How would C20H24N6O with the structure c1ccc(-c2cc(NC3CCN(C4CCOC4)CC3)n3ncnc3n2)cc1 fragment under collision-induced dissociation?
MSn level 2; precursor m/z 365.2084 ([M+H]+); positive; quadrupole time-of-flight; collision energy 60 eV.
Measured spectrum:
(82.0655, 0.52) C5H8N+
(83.0736, 1.00) C5H9N+
(96.0812, 0.47) C6H10N+
(126.0918, 0.17) C7H12NO+
(128.0501, 0.12)
(154.1234, 0.35) C9H16NO+
(171.0671, 0.24) C9H7N4+
(212.0941, 0.15) C11H10N5+
CCS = 197.3
